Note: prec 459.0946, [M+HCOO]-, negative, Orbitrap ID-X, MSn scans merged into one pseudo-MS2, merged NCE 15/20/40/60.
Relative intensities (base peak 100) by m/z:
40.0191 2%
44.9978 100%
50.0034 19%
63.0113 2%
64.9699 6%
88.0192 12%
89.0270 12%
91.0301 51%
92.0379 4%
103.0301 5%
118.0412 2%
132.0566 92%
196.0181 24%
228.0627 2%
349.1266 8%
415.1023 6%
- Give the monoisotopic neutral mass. 414.0962
- Which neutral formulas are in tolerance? C20H16F2N4O2S (+0.5 ppm), C13H24FN4O4PS2 (+0.8 ppm), C16H19ClF4N2O4 (-1.3 ppm); 122 CHNOPSFCl formulas within 5 ppm
- Based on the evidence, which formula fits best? C20H16F2N4O2S
- Neutral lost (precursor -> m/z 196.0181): C14H11F2NO2
- Elucidated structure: Cc1nnc2ccc(S(=O)(=O)N(Cc3ccccc3)c3cc(F)cc(F)c3)cn12
